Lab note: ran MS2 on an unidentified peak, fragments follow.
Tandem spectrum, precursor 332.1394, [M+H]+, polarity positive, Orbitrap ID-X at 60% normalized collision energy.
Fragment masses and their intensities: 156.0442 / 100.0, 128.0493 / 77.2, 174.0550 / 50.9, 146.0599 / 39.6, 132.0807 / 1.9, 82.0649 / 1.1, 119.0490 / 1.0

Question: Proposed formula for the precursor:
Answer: C20H18N3O2+
Question: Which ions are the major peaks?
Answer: 174.0550 C10H8NO2+, 156.0442 C10H6NO+, 146.0599 C9H8NO+, 128.0493 C9H6N+
Question: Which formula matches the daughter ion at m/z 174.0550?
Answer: C10H8NO2+
Question: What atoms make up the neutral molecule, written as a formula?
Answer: C20H17N3O2
Question: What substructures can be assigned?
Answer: amide, benzene ring, pyridine
Question: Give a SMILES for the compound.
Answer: NC(=O)c1cccc2c1CCCN2C(=O)c1cccc2cccnc12
Question: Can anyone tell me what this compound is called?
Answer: 1-(quinoline-8-carbonyl)-1,2,3,4-tetrahydroquinoline-5-carboxamide
